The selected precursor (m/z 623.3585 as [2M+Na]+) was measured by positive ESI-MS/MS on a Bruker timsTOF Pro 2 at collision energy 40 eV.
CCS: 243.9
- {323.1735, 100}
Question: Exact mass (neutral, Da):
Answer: 300.1838
Question: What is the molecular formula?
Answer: C18H24N2O2
Question: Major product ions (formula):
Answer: 323.1735 C18H24N2NaO2+
